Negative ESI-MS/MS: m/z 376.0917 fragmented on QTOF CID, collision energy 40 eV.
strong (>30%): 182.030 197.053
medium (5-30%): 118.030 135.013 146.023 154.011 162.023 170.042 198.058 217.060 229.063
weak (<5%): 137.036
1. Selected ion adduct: [M-H]-
2. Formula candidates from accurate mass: C18H14F3N3O3 (+0.7 ppm), C26H13F2N (-7.0 ppm), C15H24Cl2F3NS (+8.3 ppm); 127 CHNOPSFCl formulas within 10 ppm
3. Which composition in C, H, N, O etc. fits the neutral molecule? C18H14F3N3O3
4. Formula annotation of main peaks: 197.053 C9H7F2N2O-, 182.030 C8H4F2N2O-, 170.042 C8H6F2NO-, 154.011 C7H2F2NO-, 118.030 C7H4NO-
5. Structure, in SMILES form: CN(CC(=O)Nc1ccc(F)c(F)c1F)C(=O)Cc1noc2ccccc12
